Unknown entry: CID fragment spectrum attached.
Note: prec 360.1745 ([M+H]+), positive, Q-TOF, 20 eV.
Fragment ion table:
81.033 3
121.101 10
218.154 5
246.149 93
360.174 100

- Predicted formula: C19H25N3O2S
- Which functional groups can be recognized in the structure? amide; thioether; furan; imidazole
- Can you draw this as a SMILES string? C1CC2CC1CC2C(C)NC(=O)c1ccc(CSc2nccn2C)o1
